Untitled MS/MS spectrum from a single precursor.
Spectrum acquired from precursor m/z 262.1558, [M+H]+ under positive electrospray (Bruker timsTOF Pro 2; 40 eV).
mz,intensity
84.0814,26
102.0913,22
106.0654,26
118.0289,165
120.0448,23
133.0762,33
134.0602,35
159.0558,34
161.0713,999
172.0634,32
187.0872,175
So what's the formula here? C14H19N3O2
Please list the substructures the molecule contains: alcohol; tertiary amine; aniline nitrogen; pyridine; piperazine; furan
Proposed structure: OCCCN1CCN(c2nccc3occc23)CC1
